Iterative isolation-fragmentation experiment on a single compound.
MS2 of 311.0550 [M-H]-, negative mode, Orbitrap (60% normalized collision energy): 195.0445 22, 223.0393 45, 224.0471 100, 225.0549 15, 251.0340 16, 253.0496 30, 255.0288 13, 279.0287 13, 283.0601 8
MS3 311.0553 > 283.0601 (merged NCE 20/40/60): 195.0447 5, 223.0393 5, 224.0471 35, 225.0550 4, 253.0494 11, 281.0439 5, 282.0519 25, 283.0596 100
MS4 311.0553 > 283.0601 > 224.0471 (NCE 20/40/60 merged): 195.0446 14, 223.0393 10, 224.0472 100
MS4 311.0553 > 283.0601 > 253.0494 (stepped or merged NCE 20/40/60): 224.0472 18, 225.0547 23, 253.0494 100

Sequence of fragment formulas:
C17H11O6- -(CO)-> C16H11O5- -(C2H3O2)-> C14H8O3-
C17H11O6- -(CO)-> C16H11O5- -(CH2O)-> C15H9O4-
Predicted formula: C17H12O6
Which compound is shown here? aloesaponarin I
Tentative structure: COC(=O)c1c(O)cc2c(c1C)C(=O)c1c(O)cccc1C2=O
Family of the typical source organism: Asphodelaceae
